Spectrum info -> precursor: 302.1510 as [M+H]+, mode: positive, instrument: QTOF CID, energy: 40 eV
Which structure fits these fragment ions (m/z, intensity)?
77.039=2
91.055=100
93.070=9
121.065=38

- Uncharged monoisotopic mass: 301.1426
- Any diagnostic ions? 91.055 = benzyl/tropylium
- So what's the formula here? C16H19N3O3
- Report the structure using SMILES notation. COc1ccccc1CN(CCO)C(=O)c1ccc(C)nn1
